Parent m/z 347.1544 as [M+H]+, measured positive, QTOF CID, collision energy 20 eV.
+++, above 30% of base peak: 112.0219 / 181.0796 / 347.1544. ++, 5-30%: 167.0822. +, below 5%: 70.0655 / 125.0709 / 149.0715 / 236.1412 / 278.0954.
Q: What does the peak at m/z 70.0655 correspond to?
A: C4H8N+
Q: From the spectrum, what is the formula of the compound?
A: C17H22N4O2S
Q: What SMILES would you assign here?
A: CC(=O)NCc1cc(OC2CCN(Cc3cnc(C)s3)C2)ccn1
